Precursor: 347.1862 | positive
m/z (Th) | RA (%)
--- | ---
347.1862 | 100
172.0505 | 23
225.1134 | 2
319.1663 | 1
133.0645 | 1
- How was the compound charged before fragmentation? [M+H]+
- Possible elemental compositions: C21H22N4O (-1.3 ppm), C16H22F4N4 (+2.5 ppm), C9H25F2N8O2P (-4.9 ppm); 22 CHNOPSFCl formulas within 5 ppm
- Which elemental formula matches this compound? C21H22N4O
- Label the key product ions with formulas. 172.0505 C9H6N3O+
- Predicted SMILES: CC1(c2ccccc2)CCN(C(=O)c2ccc(-n3cncn3)cc2)CC1
- MS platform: Orbitrap ID-X
- Collision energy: NCE 20
